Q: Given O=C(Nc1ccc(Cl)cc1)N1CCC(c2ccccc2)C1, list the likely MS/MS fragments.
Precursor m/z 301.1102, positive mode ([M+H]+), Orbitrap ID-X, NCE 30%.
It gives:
LARGE (>30%) at m/z 131.085 [C10H11+],148.112 [C10H14N+],301.110 [C17H18ClN2O+].
MEDIUM (5-30%) at m/z 174.091 [C11H12NO+],105.033 [C7H5O+].
SMALL (<5%) at m/z 146.096 [C10H12N+],91.054 [C7H7+].
